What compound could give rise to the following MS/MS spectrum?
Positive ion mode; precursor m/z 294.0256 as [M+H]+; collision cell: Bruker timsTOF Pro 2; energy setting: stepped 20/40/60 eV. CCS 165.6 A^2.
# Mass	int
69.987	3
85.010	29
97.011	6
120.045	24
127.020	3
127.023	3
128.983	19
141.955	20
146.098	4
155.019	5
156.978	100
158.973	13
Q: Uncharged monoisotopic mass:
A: 293.0180
Q: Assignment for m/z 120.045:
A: C7H6NO+
Q: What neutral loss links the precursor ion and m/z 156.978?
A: C7H7NO2
Q: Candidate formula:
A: C13H11NO3S2
Q: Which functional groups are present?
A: carboxylic acid, amide, thioether, benzene ring, thiophene
Q: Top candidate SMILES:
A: CSc1ccsc1C(=O)Nc1ccc(C(=O)O)cc1
